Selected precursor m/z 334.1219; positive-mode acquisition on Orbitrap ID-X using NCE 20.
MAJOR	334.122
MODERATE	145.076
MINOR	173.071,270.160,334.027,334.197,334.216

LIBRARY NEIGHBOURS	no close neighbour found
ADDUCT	[M+H]+
NEUTRAL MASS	333.1147
FORMULA	C16H19N3O3S
FRAGMENTS	145.076 C9H9N2+
SMILES	Cc1cccn2cc(CC(=O)N3CC4CS(=O)(=O)CC4C3)nc12
